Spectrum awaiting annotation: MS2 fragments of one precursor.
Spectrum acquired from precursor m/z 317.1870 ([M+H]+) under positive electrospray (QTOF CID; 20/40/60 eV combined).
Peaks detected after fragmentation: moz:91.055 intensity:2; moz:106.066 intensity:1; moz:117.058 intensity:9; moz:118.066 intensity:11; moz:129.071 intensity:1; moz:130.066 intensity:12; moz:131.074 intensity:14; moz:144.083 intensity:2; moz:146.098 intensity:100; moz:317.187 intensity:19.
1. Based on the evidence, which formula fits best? C18H24N2O3
2. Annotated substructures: ester, amide, methoxy, aniline nitrogen, benzene ring, piperidine
3. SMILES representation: COC(=O)C1CCN(C(=O)CN2c3ccccc3CC2C)CC1
